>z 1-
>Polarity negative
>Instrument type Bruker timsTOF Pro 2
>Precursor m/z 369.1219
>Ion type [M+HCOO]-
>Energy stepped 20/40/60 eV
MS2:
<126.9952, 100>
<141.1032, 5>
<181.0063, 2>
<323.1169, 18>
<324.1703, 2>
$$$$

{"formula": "C16H21ClN2O3", "precursor_ion": "C17H22ClN2O5-", "fragments": "323.1169 C16H20ClN2O3-; 141.1032 C7H13N2O-; 126.9952 C6H4ClO-", "smiles": "CC1CCN(C(=O)C(C)Oc2cccc(Cl)c2)C(C(N)=O)C1", "name": "1-[2-(3-chlorophenoxy)propanoyl]-4-methylpiperidine-2-carboxamide"}
